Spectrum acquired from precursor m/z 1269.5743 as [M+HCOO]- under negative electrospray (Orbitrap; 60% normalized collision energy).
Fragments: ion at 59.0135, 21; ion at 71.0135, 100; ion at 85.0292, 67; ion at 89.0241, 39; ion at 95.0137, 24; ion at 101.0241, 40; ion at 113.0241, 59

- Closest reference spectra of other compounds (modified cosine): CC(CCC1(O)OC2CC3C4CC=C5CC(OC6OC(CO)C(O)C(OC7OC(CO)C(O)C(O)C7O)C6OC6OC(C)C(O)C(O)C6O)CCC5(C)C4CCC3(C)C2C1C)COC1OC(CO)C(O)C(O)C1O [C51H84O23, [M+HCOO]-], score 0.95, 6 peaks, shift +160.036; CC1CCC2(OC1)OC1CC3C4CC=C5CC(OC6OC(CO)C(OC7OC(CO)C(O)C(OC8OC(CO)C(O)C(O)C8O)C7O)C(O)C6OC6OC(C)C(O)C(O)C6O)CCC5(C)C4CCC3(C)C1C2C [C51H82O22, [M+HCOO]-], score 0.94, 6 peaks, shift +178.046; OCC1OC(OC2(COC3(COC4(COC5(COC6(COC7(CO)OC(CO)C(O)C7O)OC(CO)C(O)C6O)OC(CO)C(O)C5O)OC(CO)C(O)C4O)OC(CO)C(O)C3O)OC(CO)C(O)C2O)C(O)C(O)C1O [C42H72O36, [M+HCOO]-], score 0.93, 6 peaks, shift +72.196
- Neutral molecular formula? C57H92O28
- Which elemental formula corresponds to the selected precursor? C58H93O30-
- Calculate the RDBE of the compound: 12
- Predicted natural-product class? Terpenoids / Steroids
- Structural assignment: CC1OC(OC2C(CO)OC(OC3CCC4(C)C(=CCC5C4CCC4(C)C5CC5OC6(CCC(C)(COC7OC(CO)C(O)C(O)C7O)O6)C(C)C54)C3)C(OC3OC(CO)C(O)C(OC4OC(CO)C(O)C(O)C4O)C3O)C2O)C(O)C(O)C1O
